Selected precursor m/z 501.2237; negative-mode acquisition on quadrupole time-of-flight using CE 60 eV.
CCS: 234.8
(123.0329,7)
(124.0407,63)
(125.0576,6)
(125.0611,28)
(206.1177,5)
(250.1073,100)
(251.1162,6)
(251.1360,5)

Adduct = [2M-H]-
Formula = C13H17NO4
Fragments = 250.1073 C13H16NO4-; 206.1177 C12H16NO2-; 125.0611 C7H9O2-; 124.0407 C6H6NO2-; 123.0329 C6H5NO2-
Smiles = Cc1occc1C(=O)NC1CCC(C(=O)O)CC1
